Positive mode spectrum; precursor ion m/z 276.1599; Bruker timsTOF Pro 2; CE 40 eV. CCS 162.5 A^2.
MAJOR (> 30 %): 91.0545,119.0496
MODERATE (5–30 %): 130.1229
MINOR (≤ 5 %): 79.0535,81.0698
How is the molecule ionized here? [M+H]+. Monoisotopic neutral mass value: 275.1521. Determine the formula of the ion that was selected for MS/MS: C16H22NO3+. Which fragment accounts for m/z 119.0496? C8H7O+. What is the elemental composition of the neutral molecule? C16H21NO3. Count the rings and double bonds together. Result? 7. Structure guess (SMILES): CN(CC1CCCOC1)C(=O)C1COc2ccccc21.
